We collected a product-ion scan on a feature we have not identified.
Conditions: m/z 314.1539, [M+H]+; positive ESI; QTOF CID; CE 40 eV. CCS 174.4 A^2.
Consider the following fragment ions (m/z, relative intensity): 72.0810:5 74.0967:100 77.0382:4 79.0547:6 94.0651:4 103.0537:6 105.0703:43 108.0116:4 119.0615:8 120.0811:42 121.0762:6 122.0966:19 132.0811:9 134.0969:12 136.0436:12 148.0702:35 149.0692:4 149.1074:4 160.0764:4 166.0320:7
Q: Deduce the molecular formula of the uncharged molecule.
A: C14H23N3O3S
Q: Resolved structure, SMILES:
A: CCN(CC)S(=O)(=O)NCC(=O)Nc1cccc(CC)c1
